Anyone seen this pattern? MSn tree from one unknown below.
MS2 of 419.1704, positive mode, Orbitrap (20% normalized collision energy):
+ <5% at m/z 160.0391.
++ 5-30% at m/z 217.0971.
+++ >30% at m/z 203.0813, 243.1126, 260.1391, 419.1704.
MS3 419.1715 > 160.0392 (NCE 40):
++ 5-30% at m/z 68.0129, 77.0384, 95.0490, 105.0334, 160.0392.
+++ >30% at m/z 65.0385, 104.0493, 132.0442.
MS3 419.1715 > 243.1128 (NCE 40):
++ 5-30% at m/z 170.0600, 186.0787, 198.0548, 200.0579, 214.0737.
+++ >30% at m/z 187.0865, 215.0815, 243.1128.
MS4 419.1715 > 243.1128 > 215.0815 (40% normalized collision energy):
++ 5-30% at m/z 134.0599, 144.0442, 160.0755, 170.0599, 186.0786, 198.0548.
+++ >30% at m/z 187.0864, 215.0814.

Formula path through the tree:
C23H23N4O4+ -(C14H17N3O2)-> C9H6NO2+
C23H23N4O4+ -(C9H8N2O2)-> C14H15N2O2+ -(C2H4)-> C12H11N2O2+
adduct	[M+H]+
formula	C23H22N4O4
smiles	CCOc1ccc(-c2ccc(=O)n(CCNC(=O)Cc3noc4ccccc34)n2)cc1
